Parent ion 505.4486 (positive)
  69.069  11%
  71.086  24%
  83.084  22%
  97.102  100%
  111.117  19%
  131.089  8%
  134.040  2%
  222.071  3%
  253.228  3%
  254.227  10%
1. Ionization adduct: [2M+H]+
2. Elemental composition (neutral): C15H28N2O
3. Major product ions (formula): 111.117 C8H15+; 97.102 C7H13+; 83.084 C6H11+; 71.086 C5H11+; 69.069 C5H9+
4. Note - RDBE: 3
5. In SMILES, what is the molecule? CCC(C)(C)C1CCC(NC(=O)NC2CC2)CC1
6. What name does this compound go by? 3-cyclopropyl-1-[4-(2-methylbutan-2-yl)cyclohexyl]urea
7. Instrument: Bruker timsTOF Pro 2
8. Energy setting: 60 eV
9. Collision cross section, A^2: 248.7
